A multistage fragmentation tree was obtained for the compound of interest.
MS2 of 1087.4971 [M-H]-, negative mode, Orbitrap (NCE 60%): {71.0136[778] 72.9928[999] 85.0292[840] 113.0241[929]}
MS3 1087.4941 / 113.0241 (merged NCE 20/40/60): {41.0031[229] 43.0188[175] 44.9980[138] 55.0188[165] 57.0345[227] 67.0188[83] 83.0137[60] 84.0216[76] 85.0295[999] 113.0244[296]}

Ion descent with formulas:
C52H79O24-, minus C47H74O21 gives C5H5O3-
FORMULA: C52H80O24
CLASS: Terpene glycosides
SMILES: CC1OC(OC2C(OC(=O)C34CCC(C)(C)CC3C3=CCC5C6(C)CC(O)C(OC7OC(C(=O)O)C(O)C(O)C7O)C(C)(C(=O)O)C6CCC5(C)C3(C)CC4)OCC(O)C2O)C(O)C(O)C1OC1OCC(O)C(O)C1O
NAME: 3-GluA-28-Xyl(1-4)Rha(1-2)Ara Medicagenic acid (NMR)
MAIN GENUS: Medicago
